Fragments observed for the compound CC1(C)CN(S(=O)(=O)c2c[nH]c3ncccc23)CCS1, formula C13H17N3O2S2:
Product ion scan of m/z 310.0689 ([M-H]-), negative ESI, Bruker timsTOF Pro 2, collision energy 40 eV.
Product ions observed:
strong (>30%): 116.037 132.033 180.000
medium (5-30%): 115.029 310.070
